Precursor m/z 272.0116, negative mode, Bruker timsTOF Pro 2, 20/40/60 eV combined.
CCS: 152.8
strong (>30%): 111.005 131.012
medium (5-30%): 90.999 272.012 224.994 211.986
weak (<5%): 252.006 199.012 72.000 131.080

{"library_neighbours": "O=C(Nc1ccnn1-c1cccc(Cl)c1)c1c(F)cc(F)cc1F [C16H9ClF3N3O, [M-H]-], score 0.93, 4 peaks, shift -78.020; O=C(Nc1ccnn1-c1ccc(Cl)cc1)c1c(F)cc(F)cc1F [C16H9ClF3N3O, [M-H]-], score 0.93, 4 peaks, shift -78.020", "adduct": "[M-H]-", "candidate_formulas": "C10H6F3N3OS (+1.9 ppm), C7H14Cl2N3O2P (-4.4 ppm), C13H5F2N3S (+6.1 ppm), C6H13FN3O2PS2 (+6.6 ppm); 41 CHNOPSFCl formulas within 10 ppm", "formula": "C10H6F3N3OS", "fragments": "252.006 C10H4F2N3OS-; 224.994 C9H3F2N2OS-; 131.012 C6H2F3-; 111.005 C6HF2-; 90.999 C6F-", "neutral_losses": "FH (hydrogen fluoride) to 252.006", "name": "2,3,6-trifluoro-N-(3-methyl-1,2,4-thiadiazol-5-yl)benzamide", "smiles": "Cc1nsc(NC(=O)c2c(F)ccc(F)c2F)n1"}
